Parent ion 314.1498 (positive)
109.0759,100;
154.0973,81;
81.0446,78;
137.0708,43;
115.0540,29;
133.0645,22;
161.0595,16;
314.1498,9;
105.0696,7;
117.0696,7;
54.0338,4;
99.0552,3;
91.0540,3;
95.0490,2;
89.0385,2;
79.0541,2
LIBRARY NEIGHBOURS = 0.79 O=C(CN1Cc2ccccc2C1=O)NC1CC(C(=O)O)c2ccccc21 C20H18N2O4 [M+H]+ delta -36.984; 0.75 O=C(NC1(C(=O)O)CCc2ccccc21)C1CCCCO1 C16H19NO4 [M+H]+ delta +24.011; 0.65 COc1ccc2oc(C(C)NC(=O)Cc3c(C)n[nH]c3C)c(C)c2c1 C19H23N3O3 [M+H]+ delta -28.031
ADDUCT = [M+H]+
NEUTRAL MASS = 313.1426
FORMULA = C17H19N3O3
RDBE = 10
SMILES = C(C)n1ccc(CC(=O)NC2CC(C(=O)O)c3ccccc32)n1
INSTRUMENT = Orbitrap ID-X, MSn scans merged into one pseudo-MS2
COLLISION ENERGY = merged NCE 15/20/40/60
